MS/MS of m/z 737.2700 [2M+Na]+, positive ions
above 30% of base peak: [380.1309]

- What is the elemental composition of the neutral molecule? C15H18F3N5O2
- Which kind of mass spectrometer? Bruker timsTOF Pro 2
- Energy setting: 20/40/60 eV combined
- Collision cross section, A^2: 262.1
